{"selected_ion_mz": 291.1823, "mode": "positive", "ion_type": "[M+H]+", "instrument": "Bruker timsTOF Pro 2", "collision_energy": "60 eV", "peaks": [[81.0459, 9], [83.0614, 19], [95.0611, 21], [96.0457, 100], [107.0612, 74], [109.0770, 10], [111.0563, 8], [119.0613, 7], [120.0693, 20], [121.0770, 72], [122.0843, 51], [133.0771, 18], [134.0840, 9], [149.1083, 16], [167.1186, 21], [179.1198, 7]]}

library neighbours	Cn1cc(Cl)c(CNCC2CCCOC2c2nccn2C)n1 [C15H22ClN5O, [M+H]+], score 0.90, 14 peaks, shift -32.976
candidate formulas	C8H22N10S (+0.2 ppm), C12H23FN4O3 (-1.4 ppm), C15H22N4O2 (+2.6 ppm), C8H19FN10O (+7.9 ppm), C12H26N4O2S (-9.0 ppm); 12 CHNOPSFCl formulas within 10 ppm
formula	C15H22N4O2
fragments	121.0770 C7H9N2+; 107.0612 C6H7N2+; 96.0457 C5H6NO+
groups	secondary amine, imidazole
smiles	Cc1ncc(CNCC2CCCOC2c2nccn2C)o1
name	[(2-methyl-1,3-oxazol-5-yl)methyl]({[(2R,3S)-2-(1-methyl-1H-imidazol-2-yl)oxan-3-yl]methyl})amine
